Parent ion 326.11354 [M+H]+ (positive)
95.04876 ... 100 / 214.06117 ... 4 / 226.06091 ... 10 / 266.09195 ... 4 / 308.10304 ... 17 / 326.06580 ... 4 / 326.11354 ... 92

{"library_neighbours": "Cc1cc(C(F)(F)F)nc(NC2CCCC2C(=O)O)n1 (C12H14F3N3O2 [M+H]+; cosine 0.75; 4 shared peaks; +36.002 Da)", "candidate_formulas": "C17H15N3O4 (0.0 ppm), C11H20ClF4NO3 (-1.6 ppm), C11H21Cl2N5O2 (-3.0 ppm), C9H20Cl2F3N5 (+4.5 ppm), C14H22ClF2NOS (-4.9 ppm); 30 CHNOPSFCl formulas within 5 ppm", "formula": "C17H15N3O4", "precursor_ion": "C17H16N3O4+", "fragments": "308.10304 C17H14N3O3+, 266.09195 C15H12N3O2+, 226.06091 C12H8N3O2+, 214.06117 C11H8N3O2+, 95.04876 C6H7O+", "neutral_losses": "H2O (water) to 308.10304", "rdbe": "12", "smiles": "Cc1ccc(CC(=O)Nc2cccc(-n3ccc(C(=O)O)n3)c2)o1", "instrument": "Orbitrap ID-X", "collision_energy": "20% (normalized)"}
